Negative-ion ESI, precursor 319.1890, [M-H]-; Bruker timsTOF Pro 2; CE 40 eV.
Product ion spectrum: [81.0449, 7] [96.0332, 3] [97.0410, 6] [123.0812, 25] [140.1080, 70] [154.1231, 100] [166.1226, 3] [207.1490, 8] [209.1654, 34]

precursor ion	C15H23N6O2-
formula	C15H24N6O2
smiles	O=C(CC1CCCCC1)N1CCN(C(=O)Cn2cnnn2)CC1
name	1-[4-(2-cyclohexylacetyl)piperazin-1-yl]-2-(1H-1,2,3,4-tetrazol-1-yl)ethan-1-one
